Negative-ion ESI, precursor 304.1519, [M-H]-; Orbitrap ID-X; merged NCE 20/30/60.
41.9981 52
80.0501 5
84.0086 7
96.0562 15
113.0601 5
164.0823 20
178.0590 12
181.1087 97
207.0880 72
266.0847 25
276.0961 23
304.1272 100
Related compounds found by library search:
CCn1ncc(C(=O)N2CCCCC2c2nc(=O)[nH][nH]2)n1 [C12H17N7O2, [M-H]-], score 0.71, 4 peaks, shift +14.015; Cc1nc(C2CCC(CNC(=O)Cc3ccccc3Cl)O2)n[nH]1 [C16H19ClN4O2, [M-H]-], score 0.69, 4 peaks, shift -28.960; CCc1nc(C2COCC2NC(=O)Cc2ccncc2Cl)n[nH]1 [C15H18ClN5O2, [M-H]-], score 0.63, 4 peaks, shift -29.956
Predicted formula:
C13H19N7O2
Structure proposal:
COCc1nc2n(n1)CC(NC(=O)Nc1cnn(C)c1)CC2
